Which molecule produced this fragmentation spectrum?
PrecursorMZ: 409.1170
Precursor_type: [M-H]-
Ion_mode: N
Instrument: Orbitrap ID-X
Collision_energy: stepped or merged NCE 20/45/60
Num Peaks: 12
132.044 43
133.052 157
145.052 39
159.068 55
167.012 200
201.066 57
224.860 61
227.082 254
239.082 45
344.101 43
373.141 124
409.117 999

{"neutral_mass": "410.1258", "precursor_ion": "C20H18ClN6O2-", "fragments": "373.141 C20H17N6O2-; 344.101 C18H12N6O2-; 167.012 C6H4ClN4-; 159.068 C8H7N4-; 145.052 C7H5N4-; 133.052 C6H5N4-; 132.044 C6H4N4-", "neutral_losses": "ClH (hydrogen chloride) to 373.141", "formula": "C20H19ClN6O2", "rdbe": "14", "groups": "ester; methoxy; aniline nitrogen; benzene ring; piperidine; imidazole; pyrimidine", "smiles": "COC(=O)c1ccc2nc(C3CCN(c4ncnc5[nH]cc(Cl)c45)CC3)[nH]c2c1"}
